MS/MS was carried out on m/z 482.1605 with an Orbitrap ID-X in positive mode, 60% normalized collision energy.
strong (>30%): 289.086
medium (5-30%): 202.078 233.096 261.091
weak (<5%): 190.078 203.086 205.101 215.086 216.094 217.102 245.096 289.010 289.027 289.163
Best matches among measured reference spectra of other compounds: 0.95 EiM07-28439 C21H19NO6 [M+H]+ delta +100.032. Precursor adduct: [M+H]+. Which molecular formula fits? C29H23NO6. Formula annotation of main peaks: 289.086 C19H13O3+; 261.091 C18H13O2+; 233.096 C17H13O+. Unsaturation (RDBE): 19. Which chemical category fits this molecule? Carboxylic acids and derivatives. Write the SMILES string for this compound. Cc1c(CC(=O)NC(Cc2ccccc2)C(=O)O)c(=O)oc2cc3occ(-c4ccccc4)c3cc12. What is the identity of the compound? EiM07-29223.
